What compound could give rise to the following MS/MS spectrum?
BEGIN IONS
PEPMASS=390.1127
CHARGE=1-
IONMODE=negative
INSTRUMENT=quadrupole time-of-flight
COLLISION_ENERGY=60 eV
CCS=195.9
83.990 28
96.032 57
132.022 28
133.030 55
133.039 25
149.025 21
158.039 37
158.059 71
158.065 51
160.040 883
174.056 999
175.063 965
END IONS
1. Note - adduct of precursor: [M+HCOO]-
2. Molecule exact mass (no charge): 345.1147
3. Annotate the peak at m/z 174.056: C10H8NO2-
4. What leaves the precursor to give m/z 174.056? C8H12N2O3S
5. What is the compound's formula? C17H19N3O3S
6. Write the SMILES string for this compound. c12oc(C(C)NC(=O)NC(C)c3nccs3)cc1cccc2OC
